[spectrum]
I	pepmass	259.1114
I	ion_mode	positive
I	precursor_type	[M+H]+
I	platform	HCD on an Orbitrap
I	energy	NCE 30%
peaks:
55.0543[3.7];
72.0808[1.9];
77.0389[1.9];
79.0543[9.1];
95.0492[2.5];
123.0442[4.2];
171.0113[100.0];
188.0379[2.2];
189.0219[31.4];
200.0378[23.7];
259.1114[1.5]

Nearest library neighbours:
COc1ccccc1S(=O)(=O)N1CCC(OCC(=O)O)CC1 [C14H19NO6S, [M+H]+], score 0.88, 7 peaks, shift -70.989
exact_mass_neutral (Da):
258.1038
Formulas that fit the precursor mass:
C11H15F5O (-0.7 ppm), C11H18N2O3S (+1.2 ppm), C19H14O (-1.3 ppm), C14H14F4 (+3.7 ppm), C6H19ClN6OS (+4.5 ppm); 13 CHNOPSFCl formulas within 5 ppm
Empirical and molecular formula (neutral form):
C11H18N2O3S
Main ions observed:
200.0378 C8H10NO3S+; 171.0113 C7H7O3S+; 79.0543 C6H7+; 55.0543 C4H7+
Functional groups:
methoxy, primary amine, sulfonamide, benzene ring
Annotated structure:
S(=O)(=O)(NCCC(C)N)c1ccccc1OC
